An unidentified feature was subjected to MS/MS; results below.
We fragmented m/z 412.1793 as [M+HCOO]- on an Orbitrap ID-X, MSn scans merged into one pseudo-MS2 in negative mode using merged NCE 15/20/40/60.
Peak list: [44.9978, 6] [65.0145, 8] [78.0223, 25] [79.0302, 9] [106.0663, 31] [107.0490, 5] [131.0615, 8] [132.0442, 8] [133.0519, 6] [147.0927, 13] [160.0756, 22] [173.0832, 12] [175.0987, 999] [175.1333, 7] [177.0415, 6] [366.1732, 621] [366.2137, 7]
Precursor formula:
C21H23FN5O3-
What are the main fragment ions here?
366.1732 C20H21FN5O-, 175.0987 C9H11N4-
Fragment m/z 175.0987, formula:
C9H11N4-
What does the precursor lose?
CH2O2 (formic acid from the adduct) to 366.1732
Proposed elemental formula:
C20H22FN5O
Unsaturation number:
12
Known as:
1-[3-(propan-2-yl)-[1,2,4]triazolo[4,3-a]pyridin-6-yl]-3-[(1r,3r)-3-(3-fluorophenyl)cyclobutyl]urea
Predicted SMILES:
CC(C)c1nnc2ccc(NC(=O)NC3CC(c4cccc(F)c4)C3)cn12
